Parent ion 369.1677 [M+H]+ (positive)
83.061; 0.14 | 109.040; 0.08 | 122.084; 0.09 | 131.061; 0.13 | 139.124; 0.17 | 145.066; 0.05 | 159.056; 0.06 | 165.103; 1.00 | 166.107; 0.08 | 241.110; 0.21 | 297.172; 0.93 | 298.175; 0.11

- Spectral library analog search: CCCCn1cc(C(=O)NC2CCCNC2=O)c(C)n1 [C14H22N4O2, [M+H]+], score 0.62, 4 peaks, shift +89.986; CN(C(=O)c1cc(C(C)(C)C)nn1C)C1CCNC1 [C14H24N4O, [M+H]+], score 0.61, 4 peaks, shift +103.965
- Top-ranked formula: C18H20N6O3
- What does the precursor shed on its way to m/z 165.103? C9H8N4O2
- Canonical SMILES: Cn1nc(C(C)(C)C)cc1C(=O)Nc1cccc(-n2cc(C(=O)O)nn2)c1
- Instrument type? Bruker timsTOF Pro 2
- CE: stepped 20/40/60 eV
- CCS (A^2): 198.8
